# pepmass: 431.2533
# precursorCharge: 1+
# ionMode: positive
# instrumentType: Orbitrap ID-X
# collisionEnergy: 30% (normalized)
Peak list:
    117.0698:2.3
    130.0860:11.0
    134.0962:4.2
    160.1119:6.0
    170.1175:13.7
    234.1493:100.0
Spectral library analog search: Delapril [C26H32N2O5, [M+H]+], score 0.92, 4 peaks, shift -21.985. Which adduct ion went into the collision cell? [M+H]+. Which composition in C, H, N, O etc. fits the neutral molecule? C24H34N2O5. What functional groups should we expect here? carboxylic acid, ester, amide, secondary amine, benzene ring, pyrrolidine. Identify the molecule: trandolapril. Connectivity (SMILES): OC(=O)C1CC2CCCCC2N1C(=O)C(C)NC(CCc1ccccc1)C(=O)OCC.
